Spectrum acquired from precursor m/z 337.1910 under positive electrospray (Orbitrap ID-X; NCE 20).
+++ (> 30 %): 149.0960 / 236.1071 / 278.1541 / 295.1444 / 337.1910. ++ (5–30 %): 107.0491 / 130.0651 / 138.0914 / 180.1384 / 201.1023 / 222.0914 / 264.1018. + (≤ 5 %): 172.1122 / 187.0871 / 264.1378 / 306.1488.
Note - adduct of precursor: [M+H]+. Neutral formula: C21H24N2O2. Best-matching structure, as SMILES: c1cc(CN(C)C(=O)Cc2c[nH]c3ccccc23)cc(OC(C)C)c1.
